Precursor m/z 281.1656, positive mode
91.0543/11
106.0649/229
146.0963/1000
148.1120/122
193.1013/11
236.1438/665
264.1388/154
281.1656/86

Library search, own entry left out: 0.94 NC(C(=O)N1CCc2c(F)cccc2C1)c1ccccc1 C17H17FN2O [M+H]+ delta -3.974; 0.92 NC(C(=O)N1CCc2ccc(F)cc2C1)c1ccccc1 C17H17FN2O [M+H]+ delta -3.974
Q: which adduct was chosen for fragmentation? [M+H]+
Molecule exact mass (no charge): 280.1576
Which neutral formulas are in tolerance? C15H21FN2O2 (-1.4 ppm), C10H22ClFN6 (+1.7 ppm), C18H20N2O (+2.7 ppm), C16H25O2P (-3.2 ppm), C17H25ClO (-3.8 ppm); 7 CHNOPSFCl formulas within 5 ppm
What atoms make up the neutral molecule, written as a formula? C18H20N2O
Which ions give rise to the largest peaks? 236.1438 C17H18N+; 146.0963 C10H12N+; 106.0649 C7H8N+
Which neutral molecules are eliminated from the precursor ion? CH3NO (formamide (or NH3 + CO)) to 236.1438
Tentative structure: NC(C(=O)N1CCCc2ccccc2C1)c1ccccc1
Instrument: Orbitrap ID-X
Energy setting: 20% (normalized)
